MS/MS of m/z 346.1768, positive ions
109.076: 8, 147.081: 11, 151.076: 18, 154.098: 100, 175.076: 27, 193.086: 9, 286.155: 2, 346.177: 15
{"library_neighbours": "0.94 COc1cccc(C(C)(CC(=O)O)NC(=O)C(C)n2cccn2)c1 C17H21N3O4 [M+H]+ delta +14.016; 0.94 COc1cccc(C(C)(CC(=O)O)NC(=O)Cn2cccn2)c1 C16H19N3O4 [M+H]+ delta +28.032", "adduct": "[M+H]+", "formula": "C18H23N3O4", "groups": "carboxylic acid, amide, methoxy, benzene ring, pyrazole", "smiles": "COc1cccc(C(C)(CC(=O)O)NC(=O)Cn2nc(C)cc2C)c1", "instrument": "Bruker timsTOF Pro 2", "collision_energy": "20 eV", "ccs": "184.1"}
